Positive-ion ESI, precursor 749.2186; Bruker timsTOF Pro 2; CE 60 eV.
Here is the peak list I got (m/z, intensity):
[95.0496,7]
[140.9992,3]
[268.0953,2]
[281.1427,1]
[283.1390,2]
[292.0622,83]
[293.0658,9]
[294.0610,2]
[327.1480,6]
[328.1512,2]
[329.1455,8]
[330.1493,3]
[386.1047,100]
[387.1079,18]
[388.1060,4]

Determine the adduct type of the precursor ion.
[2M+Na]+
Top-ranked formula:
C18H21NO5S
Annotate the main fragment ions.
292.0622 C12H15NNaO4S+; 95.0496 C6H7O+
Anyone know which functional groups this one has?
amide, sulfone, methoxy, benzene ring, furan
Structural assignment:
COc1ccc(C(=O)N(Cc2ccc(C)o2)C2CCS(=O)(=O)C2)cc1
